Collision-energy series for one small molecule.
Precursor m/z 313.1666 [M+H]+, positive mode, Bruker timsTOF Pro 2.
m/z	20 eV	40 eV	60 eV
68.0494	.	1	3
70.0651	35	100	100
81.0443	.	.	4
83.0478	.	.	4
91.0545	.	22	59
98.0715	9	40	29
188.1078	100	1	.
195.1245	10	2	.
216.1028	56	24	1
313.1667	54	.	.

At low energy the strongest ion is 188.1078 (C12H14NO+), but at high energy 70.0651 (C4H8N+) outgrows it.
FRAGMENTS	216.1028 C13H14NO2+; 188.1078 C12H14NO+; 98.0715 C4H8N3+; 91.0545 C7H7+; 70.0651 C4H8N+
FORMULA	C17H20N4O2
SMILES	Cn1nccc1NC(=O)C1CCCN1C(=O)Cc1ccccc1
